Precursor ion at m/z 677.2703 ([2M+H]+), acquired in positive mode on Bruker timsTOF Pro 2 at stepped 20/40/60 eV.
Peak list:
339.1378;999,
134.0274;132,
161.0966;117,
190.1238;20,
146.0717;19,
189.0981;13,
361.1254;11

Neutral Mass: 338.1300
Precursor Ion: C32H45N4O8S2+
Formula: C16H22N2O4S
Rdbe: 7
Groups: amide, methoxy, sulfonamide, benzene ring, pyrrolidine
Smiles: COc1cccc(C2CCCN2C(=O)CN2CCCS2(=O)=O)c1
Name: 2-{2-[2-(3-methoxyphenyl)pyrrolidin-1-yl]-2-oxoethyl}-1lambda6,2-thiazolidine-1,1-dione
